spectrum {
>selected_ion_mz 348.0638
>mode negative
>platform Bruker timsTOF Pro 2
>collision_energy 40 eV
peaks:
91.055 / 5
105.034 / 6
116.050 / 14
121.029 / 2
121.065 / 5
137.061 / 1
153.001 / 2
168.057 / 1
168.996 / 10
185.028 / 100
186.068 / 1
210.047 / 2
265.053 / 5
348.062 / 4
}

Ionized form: [M-H]-
Top-ranked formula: C13H14F3N3O3S
Structural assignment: COCc1ccccc1S(=O)(=O)Nc1cnn(CC(F)(F)F)c1
